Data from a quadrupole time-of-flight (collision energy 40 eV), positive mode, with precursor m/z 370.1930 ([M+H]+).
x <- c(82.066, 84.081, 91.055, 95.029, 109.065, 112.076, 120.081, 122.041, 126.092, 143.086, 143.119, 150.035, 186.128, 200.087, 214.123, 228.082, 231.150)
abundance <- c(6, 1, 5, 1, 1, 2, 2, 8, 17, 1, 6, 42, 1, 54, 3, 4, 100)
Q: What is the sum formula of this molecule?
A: C21H24FN3O2
Q: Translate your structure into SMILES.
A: NC(=O)CC1CCN(C(C(=O)Nc2ccc(F)cc2)c2ccccc2)CC1
Q: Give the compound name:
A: 2-[4-(carbamoylmethyl)piperidin-1-yl]-N-(4-fluorophenyl)-2-phenylacetamide
